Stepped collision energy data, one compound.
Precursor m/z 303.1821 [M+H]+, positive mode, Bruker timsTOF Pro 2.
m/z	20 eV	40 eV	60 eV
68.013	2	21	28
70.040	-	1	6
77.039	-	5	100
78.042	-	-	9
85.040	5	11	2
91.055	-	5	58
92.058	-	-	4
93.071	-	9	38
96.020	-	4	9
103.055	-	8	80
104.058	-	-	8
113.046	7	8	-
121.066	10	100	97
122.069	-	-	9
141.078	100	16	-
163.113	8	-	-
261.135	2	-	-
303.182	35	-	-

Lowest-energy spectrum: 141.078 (C5H9N4O+) on top. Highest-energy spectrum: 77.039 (C6H5+) on top.
1. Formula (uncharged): C16H22N4O2
2. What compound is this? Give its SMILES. CCn1nncc1C(=O)NC(C)c1ccc(OC(C)C)cc1
